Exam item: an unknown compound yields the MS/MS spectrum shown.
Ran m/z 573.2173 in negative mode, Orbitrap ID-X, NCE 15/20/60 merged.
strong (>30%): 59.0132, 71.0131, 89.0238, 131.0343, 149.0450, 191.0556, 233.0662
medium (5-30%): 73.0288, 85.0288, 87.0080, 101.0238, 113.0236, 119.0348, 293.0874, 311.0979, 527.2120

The [M+HCOO]- assignment implies a neutral mass of 573.2173 - 44.9982 = 528.2191 Da.
Filtering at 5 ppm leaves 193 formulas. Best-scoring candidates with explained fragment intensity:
C24H39F3O5S2 0.0 ppm, 100%
C22H28N10O6 -0.4 ppm, 100%
C25H36O12 -3.0 ppm, 100%
Candidate C25H36O12 preferred (-3.0 ppm, RDBE 8); candidates such as C22H28N10O6 achieve the same coverage only with more heteroatom kinds.
So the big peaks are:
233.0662 C9H13O7-, loss of C17H24O7
191.0556 C7H11O6-, loss of C19H26O8
149.0450 C5H9O5-, loss of C21H28O9
131.0343 C5H7O4-, loss of C21H30O10
59.0132 C2H3O2-, loss of C24H34O12; acetate or sugar cross-ring ion
Likely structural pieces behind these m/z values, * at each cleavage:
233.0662 *OC1C(OC(*)CCO)OC(CO)C(O)C1O
191.0556 *C(O)C(*)OC1OCC(O)C(O)C1O
149.0450 *OC1OCC(O)C(O)C1O
131.0343 *C1OCC(O)C(O)C1O
This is Coreoside b (C25H36O12): C1(CO)OC(OC(CCO)CCC=CC#CC#CC=CCO)C(OC2OCC(O)C(O)C2O)C(O)C1O
Other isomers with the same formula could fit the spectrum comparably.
